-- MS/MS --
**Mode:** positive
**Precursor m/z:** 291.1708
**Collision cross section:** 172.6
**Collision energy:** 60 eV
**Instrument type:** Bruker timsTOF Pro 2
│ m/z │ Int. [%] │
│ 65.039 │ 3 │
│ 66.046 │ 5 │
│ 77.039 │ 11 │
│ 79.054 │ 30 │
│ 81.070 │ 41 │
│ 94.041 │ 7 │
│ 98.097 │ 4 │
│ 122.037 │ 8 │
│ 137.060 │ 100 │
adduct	[M+H]+
formula	C16H22N2O3
precursor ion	C16H23N2O3+
fragments	137.060 C8H9O2+, 122.037 C7H6O2+, 98.097 C6H12N+, 94.041 C6H6O+, 81.070 C6H9+, 79.054 C6H7+, 77.039 C6H5+, 66.046 C5H6+
smiles	CCc1oc(C(=O)N2CC(=O)NC3CCCCC32)cc1C
name	4-(5-ethyl-4-methylfuran-2-carbonyl)-decahydroquinoxalin-2-one
